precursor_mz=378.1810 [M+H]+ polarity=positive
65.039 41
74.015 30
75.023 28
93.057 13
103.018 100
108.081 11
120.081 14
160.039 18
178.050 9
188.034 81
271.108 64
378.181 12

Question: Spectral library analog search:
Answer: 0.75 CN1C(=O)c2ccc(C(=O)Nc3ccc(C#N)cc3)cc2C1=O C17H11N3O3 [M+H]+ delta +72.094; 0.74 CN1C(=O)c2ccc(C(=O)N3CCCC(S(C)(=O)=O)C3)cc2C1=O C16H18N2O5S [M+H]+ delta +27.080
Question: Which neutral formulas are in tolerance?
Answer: C22H23N3O3 (-0.6 ppm), C10H23F4N9S (+1.1 ppm), C11H28FN5O6S (-1.9 ppm), C15H23N9OS (-2.4 ppm), C12H29FN3O7P (+2.7 ppm); 33 CHNOPSFCl formulas within 5 ppm
Question: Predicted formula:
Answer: C22H23N3O3
Question: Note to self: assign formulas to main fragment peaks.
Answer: 271.108 C15H15N2O3+, 188.034 C10H6NO3+, 103.018 C7H3O+, 74.015 C6H2+, 65.039 C5H5+
Question: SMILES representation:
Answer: C1CN(C(=O)c2ccc3c(c2)C(=O)N(C)C3=O)CCC1N(C)c1ccccc1
Question: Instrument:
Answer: Orbitrap ID-X, MSn scans merged into one pseudo-MS2
Question: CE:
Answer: stepped or merged NCE 20/30/40/60
